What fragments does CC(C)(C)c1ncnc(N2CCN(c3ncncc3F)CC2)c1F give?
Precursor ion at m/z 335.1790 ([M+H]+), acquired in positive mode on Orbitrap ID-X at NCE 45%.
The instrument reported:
dominant [over 30%]: 166.0776 [C8H9FN3+]	335.1790 [C16H21F2N6+]. intermediate [5 to 30%]: 140.0619 [C6H7FN3+]	196.1246 [C10H15FN3+]	222.1403 [C12H17FN3+]. minor [up to 5%]: 181.1011	223.1355 [C11H16FN4+].
